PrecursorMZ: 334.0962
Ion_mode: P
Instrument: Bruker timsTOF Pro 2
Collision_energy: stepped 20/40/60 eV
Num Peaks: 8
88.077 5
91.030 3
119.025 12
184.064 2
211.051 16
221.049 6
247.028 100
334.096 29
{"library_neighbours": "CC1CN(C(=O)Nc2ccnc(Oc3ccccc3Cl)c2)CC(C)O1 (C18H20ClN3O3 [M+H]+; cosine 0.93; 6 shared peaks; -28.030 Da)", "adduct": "[M+H]+", "formula": "C16H16ClN3O3", "fragments": "247.028 C12H8ClN2O2+; 221.049 C11H10ClN2O+; 211.051 C12H7N2O2+; 119.025 C6H3N2O+; 88.077 C4H10NO+", "smiles": "c1cc(NC(=O)N2CCC2CO)cc(Oc2ccccc2Cl)n1"}
